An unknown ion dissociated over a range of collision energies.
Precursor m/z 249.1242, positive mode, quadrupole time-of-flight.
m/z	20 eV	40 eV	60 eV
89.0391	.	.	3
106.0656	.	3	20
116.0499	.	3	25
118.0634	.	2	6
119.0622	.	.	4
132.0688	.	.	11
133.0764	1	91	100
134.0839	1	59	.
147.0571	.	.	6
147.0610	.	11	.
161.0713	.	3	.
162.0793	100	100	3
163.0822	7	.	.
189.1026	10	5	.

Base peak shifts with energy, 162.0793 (C9H10N2O+) first, then 133.0764 (C8H9N2+) at the top of the ramp.
How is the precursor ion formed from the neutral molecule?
[M+H]+
What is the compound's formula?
C13H16N2O3
Annotated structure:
COC(=O)C(C)Nc1ccc2c(c1)CC(=O)N2C
Identify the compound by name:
methyl 2-[(1-methyl-2-oxo-2,3-dihydro-1H-indol-5-yl)amino]propanoate
